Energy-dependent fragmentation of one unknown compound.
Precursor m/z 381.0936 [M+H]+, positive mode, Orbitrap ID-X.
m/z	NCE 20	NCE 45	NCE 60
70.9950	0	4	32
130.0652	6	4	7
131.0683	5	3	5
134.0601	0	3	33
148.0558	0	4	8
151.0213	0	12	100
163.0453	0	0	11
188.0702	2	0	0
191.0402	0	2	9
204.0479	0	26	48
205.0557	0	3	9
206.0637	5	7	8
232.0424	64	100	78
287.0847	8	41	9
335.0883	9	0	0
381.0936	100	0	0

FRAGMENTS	287.0847 C15H15N2O2S+, 232.0424 C12H10NO2S+, 204.0479 C11H10NOS+, 163.0453 C9H9NS+, 70.9950 C3H3S+
FORMULA	C17H20N2O4S2
CLASS	Amino acids, peptides, and analogues
SMILES	COc1cccc(-c2nc(C)c(C(=O)NC(CCSC)C(=O)O)s2)c1
